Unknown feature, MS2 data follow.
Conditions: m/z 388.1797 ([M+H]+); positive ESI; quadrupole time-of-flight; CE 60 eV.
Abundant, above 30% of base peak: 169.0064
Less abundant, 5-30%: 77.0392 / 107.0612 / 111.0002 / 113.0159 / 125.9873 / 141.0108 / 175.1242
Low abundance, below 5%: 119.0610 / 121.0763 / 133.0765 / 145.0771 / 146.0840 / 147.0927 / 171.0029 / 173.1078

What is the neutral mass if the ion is [M+H]+? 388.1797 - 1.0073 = 387.1724 Da.
Mass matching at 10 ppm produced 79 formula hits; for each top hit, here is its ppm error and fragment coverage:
C14H26ClN9S +1.0 ppm, 100%
C19H25N5O2S -1.2 ppm, 100%
C21H26ClN3O2 +2.8 ppm, 99%
Spectrum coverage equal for C21H26ClN3O2 and C14H26ClN9S. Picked C21H26ClN3O2, +2.8 ppm, RDBE 10.
Working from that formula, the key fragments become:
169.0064 C8H6ClO2+, loss of C13H21N3
141.0108 C7H6ClO+, loss of C14H21N3O
111.0002 C6H4Cl+, loss of C15H23N3O2
107.0612 C6H7N2+, loss of C15H20ClNO2
77.0392 C6H5+, loss of C15H22ClN3O2; phenyl
Annotation: CCN(CC1CCN(c2ccccn2)CC1)C(=O)c1ccc(OC)c(Cl)c1, C21H26ClN3O2
